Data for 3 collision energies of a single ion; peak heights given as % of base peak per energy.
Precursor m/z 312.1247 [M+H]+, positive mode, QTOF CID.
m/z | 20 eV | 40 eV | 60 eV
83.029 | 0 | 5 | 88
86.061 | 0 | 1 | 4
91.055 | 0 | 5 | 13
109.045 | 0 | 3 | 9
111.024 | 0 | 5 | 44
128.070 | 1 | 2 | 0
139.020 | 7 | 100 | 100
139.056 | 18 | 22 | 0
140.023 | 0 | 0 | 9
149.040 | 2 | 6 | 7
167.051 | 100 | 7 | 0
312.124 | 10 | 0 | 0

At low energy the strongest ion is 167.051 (C9H8FO2+), but at high energy 139.020 (C7H4FO2+) outgrows it.
{"fragments": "167.051 C9H8FO2+; 139.056 C8H8FO+; 139.020 C7H4FO2+; 111.024 C6H4FO+; 91.055 C7H7+; 83.029 C5H4F+", "formula": "C15H18FNO5", "smiles": "CCOc1c(F)cccc1C(=O)N1CCOC(CC(=O)O)C1", "name": "2-[4-(2-ethoxy-3-fluorobenzoyl)morpholin-2-yl]acetic acid"}
